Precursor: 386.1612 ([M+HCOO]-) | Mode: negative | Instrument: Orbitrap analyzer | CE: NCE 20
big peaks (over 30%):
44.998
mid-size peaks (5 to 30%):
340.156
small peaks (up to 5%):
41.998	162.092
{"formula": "C20H23NO4", "precursor_ion": "C21H24NO6-", "fragments": "340.156 C20H22NO4-; 44.998 CHO2-", "groups": "amide; alcohol; benzene ring", "smiles": "CCC(C(=O)NCCC(O)c1ccc2c(c1)OCO2)c1ccccc1"}
